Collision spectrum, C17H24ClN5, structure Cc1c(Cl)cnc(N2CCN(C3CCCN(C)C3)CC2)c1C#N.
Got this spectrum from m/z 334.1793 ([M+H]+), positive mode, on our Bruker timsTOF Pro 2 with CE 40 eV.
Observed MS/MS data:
70.065 : 10%
96.081 : 3%
97.076 : 6%
98.097 : 100%
99.092 : 5%
102.092 : 3%
146.060 : 5%
153.103 : 3%
CCS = 180.8
